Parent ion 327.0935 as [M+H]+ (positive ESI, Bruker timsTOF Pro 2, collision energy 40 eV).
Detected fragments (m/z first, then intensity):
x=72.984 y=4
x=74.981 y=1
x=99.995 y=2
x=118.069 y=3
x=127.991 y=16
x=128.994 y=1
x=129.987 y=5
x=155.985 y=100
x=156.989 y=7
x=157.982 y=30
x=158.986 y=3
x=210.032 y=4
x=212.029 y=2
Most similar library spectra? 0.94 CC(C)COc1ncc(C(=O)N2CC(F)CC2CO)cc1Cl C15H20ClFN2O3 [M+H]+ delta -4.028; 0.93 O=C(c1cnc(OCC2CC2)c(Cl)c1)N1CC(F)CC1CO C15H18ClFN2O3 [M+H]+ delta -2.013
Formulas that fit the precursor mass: C8H18F4N4OS2 (+1.2 ppm), C15H19ClN2O2S (+2.0 ppm), C9H14N10S2 (+5.5 ppm), C16H20ClO3P (+7.3 ppm); 82 CHNOPSFCl formulas within 10 ppm
Predicted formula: C15H19ClN2O2S
Ion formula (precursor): C15H20ClN2O2S+
Hydrogen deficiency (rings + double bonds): 7
Which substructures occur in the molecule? amide, thioether, pyridine, aryl chloride
Identify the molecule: 4-[5-chloro-6-(cyclopropylmethoxy)pyridine-3-carbonyl]-1,4-thiazepane
Which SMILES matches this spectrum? O=C(c1cnc(OCC2CC2)c(Cl)c1)N1CCCSCC1
